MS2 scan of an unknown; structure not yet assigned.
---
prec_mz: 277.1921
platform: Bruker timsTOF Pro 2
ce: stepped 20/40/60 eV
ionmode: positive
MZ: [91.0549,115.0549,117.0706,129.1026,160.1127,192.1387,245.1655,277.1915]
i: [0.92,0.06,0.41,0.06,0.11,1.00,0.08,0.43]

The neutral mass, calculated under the [M+H]+ assumption, is 277.1921 - 1.0073 = 276.1848 Da.
9 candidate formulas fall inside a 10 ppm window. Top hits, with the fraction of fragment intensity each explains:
C16H24N2O2 +3.8 ppm, 100%
C11H25ClN6 +6.9 ppm, 38%
C9H21FN8O +9.4 ppm, 44%
Formula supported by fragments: C16H24N2O2, +3.8 ppm, RDBE 6.
The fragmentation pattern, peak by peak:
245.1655 C15H21N2O+, loss of methanol (CH4O)
192.1387 C12H18NO+, loss of C4H7NO
160.1127 C11H14N+, loss of C5H11NO2
117.0706 C9H9+, loss of C7H16N2O2
91.0549 C7H7+, loss of C9H18N2O2; benzyl/tropylium
Substructure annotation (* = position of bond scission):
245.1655 *CC(Cc1ccccc1)N(C)CC(=O)NC1CC1
192.1387 *CN(C)C(COC)Cc1ccccc1
160.1127 *CC(Cc1ccccc1)N(C)C*
117.0706 *CC(*)Cc1ccccc1
The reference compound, COCC(Cc1ccccc1)N(C)CC(=O)NC1CC1, has the formula C16H24N2O2.
